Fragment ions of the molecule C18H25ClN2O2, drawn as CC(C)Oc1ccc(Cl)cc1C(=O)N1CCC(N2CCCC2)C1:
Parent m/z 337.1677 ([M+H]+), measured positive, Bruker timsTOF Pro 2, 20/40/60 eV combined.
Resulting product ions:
{"mz": [99.000, 113.108, 126.995, 141.139, 154.990, 179.027, 197.037, 224.048, 267.091, 295.122, 309.137, 337.168],
 "h": [0.12, 0.24, 0.13, 0.36, 0.73, 0.08, 0.11, 0.19, 0.06, 0.60, 0.05, 1.00],
 "ann": ["C5H4Cl+", "C6H13N2+", "C6H4ClO+", "C8H17N2+", "C7H4ClO2+", "C10H8ClO+", "C10H10ClO2+", "C11H11ClNO2+", "C13H16ClN2O2+", "C15H20ClN2O2+", "C16H22ClN2O2+", "C18H26ClN2O2+"]}
Collision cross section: 176.0
